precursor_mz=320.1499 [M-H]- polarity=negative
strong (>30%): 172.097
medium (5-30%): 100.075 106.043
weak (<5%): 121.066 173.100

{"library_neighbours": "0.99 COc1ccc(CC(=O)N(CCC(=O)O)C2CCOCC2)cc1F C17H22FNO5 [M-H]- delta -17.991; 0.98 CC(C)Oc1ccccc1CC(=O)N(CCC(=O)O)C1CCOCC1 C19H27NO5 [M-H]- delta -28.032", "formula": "C17H23NO5", "groups": "carboxylic acid, amide, methoxy, benzene ring", "smiles": "COc1ccccc1CC(=O)N(CCC(=O)O)C1CCOCC1", "instrument": "Bruker timsTOF Pro 2", "collision_energy": "40 eV", "ccs": "199.6"}
